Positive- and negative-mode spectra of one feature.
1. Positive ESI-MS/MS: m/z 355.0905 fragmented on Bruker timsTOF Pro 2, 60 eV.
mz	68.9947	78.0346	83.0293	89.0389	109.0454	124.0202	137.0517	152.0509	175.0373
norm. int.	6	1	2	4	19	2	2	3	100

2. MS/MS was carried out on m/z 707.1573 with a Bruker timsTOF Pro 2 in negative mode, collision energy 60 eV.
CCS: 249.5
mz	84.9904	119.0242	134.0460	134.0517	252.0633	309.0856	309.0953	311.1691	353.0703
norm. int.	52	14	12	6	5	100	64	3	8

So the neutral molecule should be 354.0832 from 355.0905 as [M+H]+, 354.0823 from 707.1573 as [2M-H]-.
Formula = C16H13F3N2O4
Fragments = from the [2M-H]- precursor, 309.0856 C15H12F3N2O2-, 84.9904 CF3O-
Smiles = CN(Cc1ccc(OC(F)(F)F)cc1)C(=O)c1ccc(C(=O)O)nc1
Name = 5-[methyl({[4-(trifluoromethoxy)phenyl]methyl})carbamoyl]pyridine-2-carboxylic acid
